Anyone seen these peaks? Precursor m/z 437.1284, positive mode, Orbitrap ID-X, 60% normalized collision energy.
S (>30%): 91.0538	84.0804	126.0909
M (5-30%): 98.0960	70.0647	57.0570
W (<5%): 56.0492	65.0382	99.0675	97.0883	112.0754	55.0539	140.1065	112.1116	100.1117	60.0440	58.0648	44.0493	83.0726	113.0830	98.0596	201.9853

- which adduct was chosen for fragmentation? [M+H]+
- what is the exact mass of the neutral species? 436.1224
- Proposed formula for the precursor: C21H26ClN2O4S+
- Annotate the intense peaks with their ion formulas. 126.0909 C7H12NO+; 91.0538 C7H7+; 84.0804 C5H10N+
- Formula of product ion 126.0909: C7H12NO+
- Precursor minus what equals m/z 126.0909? C14H14ClNO3S
- Motif-indicating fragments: 91.0538 = benzyl/tropylium
- MolecularFormula: C21H25ClN2O4S
- Unsaturation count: 10
- Notes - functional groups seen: amide, sulfonamide, benzene ring, aryl chloride
- Propose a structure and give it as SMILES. O=C(COc1ccc(S(=O)(=O)NCc2ccccc2)cc1Cl)N1CCCCCC1
